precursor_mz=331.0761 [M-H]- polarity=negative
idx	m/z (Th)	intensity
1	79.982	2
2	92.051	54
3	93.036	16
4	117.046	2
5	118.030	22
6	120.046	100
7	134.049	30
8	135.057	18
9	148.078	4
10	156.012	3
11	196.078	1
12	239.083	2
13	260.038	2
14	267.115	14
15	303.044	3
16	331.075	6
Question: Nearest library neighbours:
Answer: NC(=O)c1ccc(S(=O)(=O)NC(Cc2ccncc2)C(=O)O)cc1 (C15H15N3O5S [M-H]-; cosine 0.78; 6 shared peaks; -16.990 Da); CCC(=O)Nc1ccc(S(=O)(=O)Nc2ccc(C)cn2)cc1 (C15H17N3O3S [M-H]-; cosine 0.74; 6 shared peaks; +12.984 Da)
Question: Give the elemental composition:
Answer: C16H16N2O4S
Question: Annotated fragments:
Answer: 120.046 C7H6NO-, 118.030 C7H4NO-, 92.051 C6H6N-
Question: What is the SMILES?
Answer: NS(=O)(=O)c1ccc(C(=O)NC2CCOc3ccccc32)cc1
Question: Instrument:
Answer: Bruker timsTOF Pro 2
Question: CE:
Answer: 40 eV
Question: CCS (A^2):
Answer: 189.0
